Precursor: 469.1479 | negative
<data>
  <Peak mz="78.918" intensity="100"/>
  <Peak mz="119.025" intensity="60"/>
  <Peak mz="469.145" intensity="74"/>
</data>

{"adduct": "[M+Cl]-", "formula": "C21H27FN4O3S", "precursor_ion": "C21H27ClFN4O3S-", "groups": "amide, sulfone, benzene ring, piperidine, pyrimidine, aryl fluoride", "smiles": "CC(C)S(=O)(=O)c1ccc(CC(=O)NCC2CCN(c3ncc(F)cn3)CC2)cc1", "instrument": "Orbitrap ID-X", "collision_energy": "stepped or merged NCE 15/20/60"}
